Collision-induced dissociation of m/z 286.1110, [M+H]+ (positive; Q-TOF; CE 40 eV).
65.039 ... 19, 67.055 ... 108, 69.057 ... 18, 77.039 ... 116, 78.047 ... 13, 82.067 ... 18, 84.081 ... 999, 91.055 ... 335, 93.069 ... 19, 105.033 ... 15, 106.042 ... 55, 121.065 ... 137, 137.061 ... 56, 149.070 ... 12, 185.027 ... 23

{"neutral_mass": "285.1035", "candidate_formulas": "C11H13F2N5O2 (0.0 ppm), C13H19NO4S (+0.9 ppm), C10H20FNO5S (-3.2 ppm), C10H18ClF2N3O2 (-6.4 ppm); 28 CHNOPSFCl formulas within 10 ppm", "formula": "C13H19NO4S", "smiles": "COc1ccc(S(=O)(=O)NCC2CCCO2)cc1C"}
